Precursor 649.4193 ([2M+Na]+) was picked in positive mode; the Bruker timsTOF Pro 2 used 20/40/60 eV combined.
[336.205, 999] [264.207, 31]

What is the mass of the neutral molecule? 313.2154. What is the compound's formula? C19H27N3O. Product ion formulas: 336.205 C19H27N3NaO+. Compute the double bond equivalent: 8. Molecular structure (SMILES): Cn1c(CN(CC2CCCO2)C2CCCC2)nc2ccccc21.
